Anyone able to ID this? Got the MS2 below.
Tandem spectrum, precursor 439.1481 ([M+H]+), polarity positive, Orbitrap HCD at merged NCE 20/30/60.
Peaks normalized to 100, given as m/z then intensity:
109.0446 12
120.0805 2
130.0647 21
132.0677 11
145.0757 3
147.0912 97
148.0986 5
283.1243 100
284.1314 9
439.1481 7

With [M+H]+ as the ion type, we get M = 439.1481 - 1.0073 = 438.1408.
Note: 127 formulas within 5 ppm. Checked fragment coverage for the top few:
C22H25F3N2S2 -0.7 ppm, 100%
C16H19FN8O6 -0.8 ppm, 100%
C24H23FN2O3S -1.2 ppm, 100%
C21H21F3N2O5 +1.3 ppm, 100%
C22H25F3N2S2 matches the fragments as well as C24H23FN2O3S; still, the formula is C24H23FN2O3S (-1.2 ppm, RDBE 14).
Fragment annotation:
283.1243 C17H16FN2O+, loss of C7H8O2S
148.0986 C9H12N2+, loss of C15H12FO3S
147.0912 C9H11N2+, loss of C15H13FO3S
130.0647 C9H8N+, loss of C15H16FNO3S
109.0446 C7H6F+, loss of C17H18N2O3S; fluorobenzyl
Bond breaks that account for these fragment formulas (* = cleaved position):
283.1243 *N1CCCc2cc(NC(=O)Cc3ccc(F)cc3)ccc21
148.0986 *Nc1ccc2c(c1)CCCN2*
147.0912 *Nc1ccc2c(c1)CCCN2*
130.0647 *c1ccc2c(c1)CCCN2*
Compound: 2-(4-fluorophenyl)-N-[1-(4-methylbenzenesulfonyl)-1,2,3,4-tetrahydroquinolin-6-yl]acetamide. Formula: C24H23FN2O3S. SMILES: Cc1ccc(S(=O)(=O)N2CCCc3cc(NC(=O)Cc4ccc(F)cc4)ccc32)cc1.
